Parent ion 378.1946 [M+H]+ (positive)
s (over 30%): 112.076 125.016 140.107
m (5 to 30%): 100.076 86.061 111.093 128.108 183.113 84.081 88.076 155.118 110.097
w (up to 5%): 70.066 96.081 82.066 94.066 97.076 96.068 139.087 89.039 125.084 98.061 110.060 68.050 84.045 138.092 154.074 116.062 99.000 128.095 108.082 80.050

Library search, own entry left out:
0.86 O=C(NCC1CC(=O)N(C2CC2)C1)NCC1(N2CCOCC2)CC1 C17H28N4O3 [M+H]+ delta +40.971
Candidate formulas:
C12H30Cl2FN7O (+0.1 ppm), C20H28ClN3O2 (+0.8 ppm), C10H26ClF2N9O2 (+1.9 ppm), C15H30F3NO4S (+6.8 ppm); 60 CHNOPSFCl formulas within 10 ppm
Identify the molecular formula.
C20H28ClN3O2
Any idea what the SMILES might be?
O=C(NCC1(c2ccc(Cl)cc2)CCC1)NCC1(N2CCOCC2)CC1
MS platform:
Bruker timsTOF Pro 2
Which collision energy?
60 eV
Collision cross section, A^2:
184.3
